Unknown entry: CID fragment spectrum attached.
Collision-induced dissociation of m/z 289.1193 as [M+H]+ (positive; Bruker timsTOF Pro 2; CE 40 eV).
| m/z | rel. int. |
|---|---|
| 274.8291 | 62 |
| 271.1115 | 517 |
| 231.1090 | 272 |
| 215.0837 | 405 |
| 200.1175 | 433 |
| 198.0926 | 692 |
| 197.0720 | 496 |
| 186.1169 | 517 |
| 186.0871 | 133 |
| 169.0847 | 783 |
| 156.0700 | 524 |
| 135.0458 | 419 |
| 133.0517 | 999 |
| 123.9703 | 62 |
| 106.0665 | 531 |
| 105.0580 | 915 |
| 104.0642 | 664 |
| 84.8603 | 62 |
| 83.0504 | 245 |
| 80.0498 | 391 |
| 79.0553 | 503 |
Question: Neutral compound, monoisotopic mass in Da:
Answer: 288.1110
Question: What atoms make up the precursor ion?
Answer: C15H17N2O4+
Question: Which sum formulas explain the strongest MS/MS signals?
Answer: 198.0926 C13H12NO+, 186.1169 C12H14N2+, 156.0700 C10H8N2+, 106.0665 C7H8N+, 105.0580 C7H7N+
Question: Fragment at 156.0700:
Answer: C10H8N2+
Question: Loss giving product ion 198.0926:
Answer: C2H5NO3
Question: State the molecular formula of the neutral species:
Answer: C15H16N2O4
Question: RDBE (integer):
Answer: 9
Question: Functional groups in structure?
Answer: carboxylic acid, amide, nitrile, benzene ring
Question: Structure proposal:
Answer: Cc1ccc(C(=O)O)cc1NC(=O)C1(C#N)CCOCC1
